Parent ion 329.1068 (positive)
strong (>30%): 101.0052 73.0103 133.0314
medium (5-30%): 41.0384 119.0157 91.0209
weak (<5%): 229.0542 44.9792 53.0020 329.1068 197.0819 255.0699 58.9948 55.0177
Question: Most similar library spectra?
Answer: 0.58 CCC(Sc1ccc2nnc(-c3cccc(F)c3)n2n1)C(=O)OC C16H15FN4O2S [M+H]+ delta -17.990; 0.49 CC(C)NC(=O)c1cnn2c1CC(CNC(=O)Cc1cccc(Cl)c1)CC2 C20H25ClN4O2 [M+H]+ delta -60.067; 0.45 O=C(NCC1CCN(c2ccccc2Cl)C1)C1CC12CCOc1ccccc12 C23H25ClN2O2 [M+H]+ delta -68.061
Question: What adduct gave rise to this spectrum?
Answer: [M+H]+
Question: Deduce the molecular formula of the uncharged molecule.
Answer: C16H16N4O2S
Question: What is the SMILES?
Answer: COC(=O)CC(C)Sc1ccc2nnc(-c3ccccc3)n2n1
Question: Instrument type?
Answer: Orbitrap ID-X
Question: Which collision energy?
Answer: NCE 30%
